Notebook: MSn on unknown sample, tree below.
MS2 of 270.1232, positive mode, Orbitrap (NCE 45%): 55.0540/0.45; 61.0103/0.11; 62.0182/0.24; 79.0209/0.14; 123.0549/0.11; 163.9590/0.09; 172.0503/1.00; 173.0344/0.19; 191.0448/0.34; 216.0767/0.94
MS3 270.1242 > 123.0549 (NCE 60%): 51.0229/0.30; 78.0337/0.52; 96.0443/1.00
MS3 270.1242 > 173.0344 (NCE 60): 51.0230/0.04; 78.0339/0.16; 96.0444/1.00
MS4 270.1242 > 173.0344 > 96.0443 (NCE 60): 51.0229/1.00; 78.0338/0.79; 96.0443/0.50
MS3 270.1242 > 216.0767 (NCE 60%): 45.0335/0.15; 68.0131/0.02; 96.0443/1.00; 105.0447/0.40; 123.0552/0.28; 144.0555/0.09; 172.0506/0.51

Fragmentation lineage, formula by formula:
C15H16N3O2+ -(C6H11N)-> C9H5N2O2+
C15H16N3O2+ -(C4H6)-> C11H10N3O2+
Anyone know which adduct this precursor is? [M+H-H2O]+. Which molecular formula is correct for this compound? C15H17N3O3. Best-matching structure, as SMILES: O=C(c1cnc2ccccn2c1=O)N(CCO)C1CCC1.
